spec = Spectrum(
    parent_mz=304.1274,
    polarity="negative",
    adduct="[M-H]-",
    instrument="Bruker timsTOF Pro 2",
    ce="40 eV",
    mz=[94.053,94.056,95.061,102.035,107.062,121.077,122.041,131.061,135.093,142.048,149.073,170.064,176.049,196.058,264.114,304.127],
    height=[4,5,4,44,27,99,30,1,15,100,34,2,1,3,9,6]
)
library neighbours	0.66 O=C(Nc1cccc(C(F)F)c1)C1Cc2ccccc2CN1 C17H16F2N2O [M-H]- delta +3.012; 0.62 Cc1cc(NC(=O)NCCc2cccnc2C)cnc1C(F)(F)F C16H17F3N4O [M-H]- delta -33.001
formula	C16H17F2N3O
precursor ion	C16H16F2N3O-
smiles	Cc1ncc2n1CC(C(=O)Nc1cccc(C(F)F)c1)CC2
